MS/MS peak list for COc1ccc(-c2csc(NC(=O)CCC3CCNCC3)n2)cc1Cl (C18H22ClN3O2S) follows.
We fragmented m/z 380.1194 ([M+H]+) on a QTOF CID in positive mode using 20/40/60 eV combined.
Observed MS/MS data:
122.097 10 C8H12N+
140.108 42 C8H14NO+
164.029 8
191.028 7 C9H7N2OS+
206.052 21
225.997 11 C12H4NO2S+
241.021 100 C10H10ClN2OS+
Ion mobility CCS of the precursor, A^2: 188.7
